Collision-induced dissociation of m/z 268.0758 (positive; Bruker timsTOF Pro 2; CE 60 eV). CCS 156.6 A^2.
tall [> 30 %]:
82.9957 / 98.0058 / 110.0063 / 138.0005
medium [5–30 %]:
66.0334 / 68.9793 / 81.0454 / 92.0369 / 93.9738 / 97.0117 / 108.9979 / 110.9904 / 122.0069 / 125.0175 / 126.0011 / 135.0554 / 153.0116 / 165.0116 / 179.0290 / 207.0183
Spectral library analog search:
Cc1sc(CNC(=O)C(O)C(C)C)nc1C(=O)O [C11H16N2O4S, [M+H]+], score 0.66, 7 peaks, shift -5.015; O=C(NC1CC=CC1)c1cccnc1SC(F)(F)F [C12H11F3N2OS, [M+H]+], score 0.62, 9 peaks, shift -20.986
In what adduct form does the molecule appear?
[M+H]+
Candidate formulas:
C19H9NO (+0.4 ppm), C8H14FN3O4S (-1.4 ppm), C11H13N3O3S (+2.9 ppm), C10H15ClFNO4 (+4.3 ppm), C8H11F2N3O5 (+6.9 ppm); 29 CHNOPSFCl formulas within 10 ppm
Elemental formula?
C11H13N3O3S
Which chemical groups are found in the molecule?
amide; thiophene; pyrimidine
Which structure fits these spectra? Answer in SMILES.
CCONC(=O)c1sc2ncn(C)c(=O)c2c1C
